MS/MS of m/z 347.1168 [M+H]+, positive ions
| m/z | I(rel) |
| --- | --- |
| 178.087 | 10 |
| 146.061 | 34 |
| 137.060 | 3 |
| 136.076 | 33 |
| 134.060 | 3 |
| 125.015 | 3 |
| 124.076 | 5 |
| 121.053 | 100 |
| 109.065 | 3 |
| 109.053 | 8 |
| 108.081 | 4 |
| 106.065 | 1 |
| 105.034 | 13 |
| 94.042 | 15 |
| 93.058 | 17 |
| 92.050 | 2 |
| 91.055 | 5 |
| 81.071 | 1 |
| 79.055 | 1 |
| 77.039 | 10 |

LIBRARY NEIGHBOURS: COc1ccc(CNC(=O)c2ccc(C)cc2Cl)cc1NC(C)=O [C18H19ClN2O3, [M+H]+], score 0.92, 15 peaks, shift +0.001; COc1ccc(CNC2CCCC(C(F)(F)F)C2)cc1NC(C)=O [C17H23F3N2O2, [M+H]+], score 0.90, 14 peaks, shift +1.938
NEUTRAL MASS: 346.1084
FORMULA: C18H19ClN2O3
FRAGMENTS: 146.061 C9H8NO+; 136.076 C8H10NO+; 105.034 C7H5O+; 93.058 C6H7N+; 77.039 C6H5+
GROUPS: amide; methoxy; benzene ring; aryl chloride
SMILES: O=C(C)Nc1cc(CNC(=O)c2cccc(Cl)c2C)ccc1OC
INSTRUMENT: Bruker timsTOF Pro 2
COLLISION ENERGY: 60 eV
CCS: 182.2
